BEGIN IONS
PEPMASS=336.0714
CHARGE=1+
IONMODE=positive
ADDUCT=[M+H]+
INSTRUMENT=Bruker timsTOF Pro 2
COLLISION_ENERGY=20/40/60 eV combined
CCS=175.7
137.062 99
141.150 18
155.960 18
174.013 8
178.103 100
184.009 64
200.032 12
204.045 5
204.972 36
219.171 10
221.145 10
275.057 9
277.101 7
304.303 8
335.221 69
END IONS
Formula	C13H15F2NO5S
Smiles	Cc1cc(S(=O)(=O)N2CCOCC2CC(=O)O)c(F)cc1F
